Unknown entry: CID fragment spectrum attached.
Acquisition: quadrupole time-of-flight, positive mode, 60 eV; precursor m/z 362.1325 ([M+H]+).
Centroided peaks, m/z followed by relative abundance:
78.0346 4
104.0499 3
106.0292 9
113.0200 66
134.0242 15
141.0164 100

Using [M+H]+, the arithmetic 362.1325 - 1.0073 gives 361.1252 Da for M.
88 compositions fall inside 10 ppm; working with C18H17F2N3O3 (+3.9 ppm; RDBE 11).
Fragment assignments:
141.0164 C7H3F2O+, loss of C11H15N3O2
134.0242 C7H4NO2+, loss of C11H14F2N2O
113.0200 C6H3F2+, loss of C12H15N3O3
106.0292 C6H4NO+, loss of C12H14F2N2O2
104.0499 C7H6N+, loss of C11H12F2N2O3
Substructures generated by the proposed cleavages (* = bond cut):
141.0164 *C(=O)c1cc(F)ccc1F
113.0200 *c1cc(F)ccc1F
106.0292 *C(=O)N1CC2CC1C2*
Formula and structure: C18H17F2N3O3; CN(C)C(=O)c1ncoc1C1C2CC1N(C(=O)c1cc(F)ccc1F)C2
